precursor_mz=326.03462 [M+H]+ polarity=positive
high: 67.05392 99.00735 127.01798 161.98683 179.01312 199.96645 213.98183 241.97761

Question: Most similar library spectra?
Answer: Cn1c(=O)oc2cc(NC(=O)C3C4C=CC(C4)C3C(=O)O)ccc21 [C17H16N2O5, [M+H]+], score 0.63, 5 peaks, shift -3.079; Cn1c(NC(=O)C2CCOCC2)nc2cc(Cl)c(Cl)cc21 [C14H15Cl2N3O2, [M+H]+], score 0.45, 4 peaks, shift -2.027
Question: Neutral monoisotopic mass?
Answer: 325.0272
Question: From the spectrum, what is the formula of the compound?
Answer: C15H13Cl2NO3
Question: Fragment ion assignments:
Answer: 213.98183 C9H6Cl2NO+, 161.98683 C6H6Cl2N+, 99.00735 C4H3O3+
Question: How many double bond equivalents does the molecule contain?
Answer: 9
Question: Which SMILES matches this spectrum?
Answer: C(=O)(Nc1ccc(Cl)c(Cl)c1)C1C2C=CC(C2)C1C(=O)O
Question: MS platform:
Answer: Orbitrap ID-X
Question: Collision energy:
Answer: NCE 60%
